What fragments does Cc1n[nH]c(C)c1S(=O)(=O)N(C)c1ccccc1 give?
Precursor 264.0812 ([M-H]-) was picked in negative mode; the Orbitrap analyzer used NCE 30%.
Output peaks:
strong (>30%): 158.0148 [C5H6N2O2S-]
medium (5-30%): 94.0532 [C5H6N2-] 110.0480 264.0806 [C12H14N3O2S-]
